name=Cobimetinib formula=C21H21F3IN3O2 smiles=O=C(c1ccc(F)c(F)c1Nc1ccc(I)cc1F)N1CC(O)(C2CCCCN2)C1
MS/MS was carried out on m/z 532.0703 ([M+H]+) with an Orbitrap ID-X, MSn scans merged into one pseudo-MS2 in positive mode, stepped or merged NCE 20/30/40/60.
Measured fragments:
large, above 30% of base peak	84.080 [C5H10N+], 249.039 [C13H6F3NO+]
medium, 5-30%	112.112 [C7H14N+], 122.096 [C8H12N+], 139.123 [C8H15N2+], 140.107 [C8H14NO+], 174.027, 200.030 [C12H4F2N+], 201.038 [C12H5F2N+], 219.049 [C12H7F2NO+], 221.044 [C12H6F3N+], 229.033 [C13H5F2NO+]
